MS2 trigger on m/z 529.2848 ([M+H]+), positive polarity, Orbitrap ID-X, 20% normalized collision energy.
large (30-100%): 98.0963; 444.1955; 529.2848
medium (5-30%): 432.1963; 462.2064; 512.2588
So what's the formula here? C29H33FN8O. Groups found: amide, primary amine, aniline nitrogen, benzene ring, piperidine, imidazole, pyrimidine. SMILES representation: NC1CCC(Nc2nc(Nc3ccc(C(=O)N4CCCCC4)cc3)c3ncn(-c4cccc(F)c4)c3n2)CC1. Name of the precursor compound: Purfalcamine.
